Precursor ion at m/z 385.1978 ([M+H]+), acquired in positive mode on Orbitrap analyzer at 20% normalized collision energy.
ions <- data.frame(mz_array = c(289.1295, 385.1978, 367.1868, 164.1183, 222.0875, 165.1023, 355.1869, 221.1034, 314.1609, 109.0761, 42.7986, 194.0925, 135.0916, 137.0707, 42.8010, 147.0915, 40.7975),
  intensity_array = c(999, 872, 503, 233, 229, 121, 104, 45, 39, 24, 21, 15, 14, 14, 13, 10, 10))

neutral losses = H2O (water) to 367.1868, CH2O (formaldehyde) to 355.1869
formula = C19H24N6O3
smiles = Cc1c(C2OCCC2NC(=O)c2cc(N3CCNC(=O)C3)ccn2)cnn1C
